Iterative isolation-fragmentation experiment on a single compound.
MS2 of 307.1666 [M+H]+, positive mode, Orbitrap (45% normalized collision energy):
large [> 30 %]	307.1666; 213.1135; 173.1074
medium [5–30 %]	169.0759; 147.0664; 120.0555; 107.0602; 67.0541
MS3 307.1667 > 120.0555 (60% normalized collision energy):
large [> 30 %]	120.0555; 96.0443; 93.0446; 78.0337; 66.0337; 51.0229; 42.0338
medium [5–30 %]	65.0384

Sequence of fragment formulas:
C17H19N6+ -(C11H13N3)-> C6H6N3+
Formula	C17H18N6
Smiles	c1cccnc1N1CC2CCN(c3ccc4nccn4n3)C2C1
